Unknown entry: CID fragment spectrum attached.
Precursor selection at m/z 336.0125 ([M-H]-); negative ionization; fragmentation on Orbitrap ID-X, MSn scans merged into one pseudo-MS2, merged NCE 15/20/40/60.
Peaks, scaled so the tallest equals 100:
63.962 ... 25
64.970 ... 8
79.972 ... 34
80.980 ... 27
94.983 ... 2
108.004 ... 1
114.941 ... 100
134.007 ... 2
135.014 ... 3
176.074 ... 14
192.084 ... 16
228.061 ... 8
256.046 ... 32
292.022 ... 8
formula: C12H16ClNO4S2
groups: carboxylic acid; sulfonamide; piperidine; thiophene; aryl chloride
smiles: CC1CC(C)CN(S(=O)(=O)c2cc(C(=O)O)c(Cl)s2)C1
